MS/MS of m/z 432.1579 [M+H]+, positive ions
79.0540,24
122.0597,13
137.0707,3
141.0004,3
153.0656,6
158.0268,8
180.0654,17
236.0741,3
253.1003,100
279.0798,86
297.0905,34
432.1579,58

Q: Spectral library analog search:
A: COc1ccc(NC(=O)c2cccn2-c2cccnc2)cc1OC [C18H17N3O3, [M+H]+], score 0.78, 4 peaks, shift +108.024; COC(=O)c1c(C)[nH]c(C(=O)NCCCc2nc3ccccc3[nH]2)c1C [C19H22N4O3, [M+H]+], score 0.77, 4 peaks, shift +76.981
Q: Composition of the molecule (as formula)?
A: C21H25N3O5S
Q: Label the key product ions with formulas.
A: 279.0798 C13H15N2O3S+, 253.1003 C12H17N2O2S+, 180.0654 C9H10NO3+, 122.0597 C7H8NO+, 79.0540 C6H7+
Q: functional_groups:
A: methoxy, sulfonamide, urea, benzene ring, piperidine, pyrrolidine
Q: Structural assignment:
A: COc1cc(NC(=O)N2CC3CC2CC3NS(=O)(=O)c2ccccc2)cc(OC)c1
Q: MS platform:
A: Orbitrap ID-X
Q: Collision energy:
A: 20% (normalized)
